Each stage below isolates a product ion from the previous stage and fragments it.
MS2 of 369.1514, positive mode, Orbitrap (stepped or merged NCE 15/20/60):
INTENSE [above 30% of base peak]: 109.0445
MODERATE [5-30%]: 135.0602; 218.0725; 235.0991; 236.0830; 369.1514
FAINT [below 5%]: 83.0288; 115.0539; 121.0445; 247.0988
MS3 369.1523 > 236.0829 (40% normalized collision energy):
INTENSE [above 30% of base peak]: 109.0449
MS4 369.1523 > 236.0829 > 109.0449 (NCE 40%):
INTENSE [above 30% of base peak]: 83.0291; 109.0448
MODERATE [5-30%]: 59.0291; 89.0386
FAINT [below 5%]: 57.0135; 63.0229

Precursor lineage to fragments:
C20H19F2N4O+ -(C6H9F2N)-> C14H10N3O+
What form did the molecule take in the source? [M+H]+. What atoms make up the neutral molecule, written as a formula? C20H18F2N4O. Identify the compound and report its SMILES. Cc1c(C(=O)NC2CC2c2cccc(F)c2)nnn1Cc1ccc(F)cc1.
